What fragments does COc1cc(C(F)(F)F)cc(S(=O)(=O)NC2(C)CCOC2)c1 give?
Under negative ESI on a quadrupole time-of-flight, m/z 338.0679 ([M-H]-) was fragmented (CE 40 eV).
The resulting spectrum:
[338.0700,57.2] [C13H15F3NO4S-]
[310.0371,7.1] [C11H11F3NO4S-]
[308.0213,6.1] [C11H9F3NO4S-]
[254.0105,33.3] [C8H7F3NO3S-]
[246.0756,10.9]
[238.9996,82.5] [C8H6F3O3S-]
[231.0513,7.9]
[228.0642,9.3]
[216.0643,8.1]
[214.0479,10.8]
[191.0326,9.8]
[190.0489,12.5]
[189.0493,6.5]
[186.0296,13.4]
[176.0090,9.1]
[175.0366,100.0]
[174.0304,6.4] [C8H5F3O-]
[172.0378,6.6]
[164.0389,18.4] [C5H10NO3S-]
[160.0147,38.3] [C7H3F3O-]
Collision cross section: 170.7
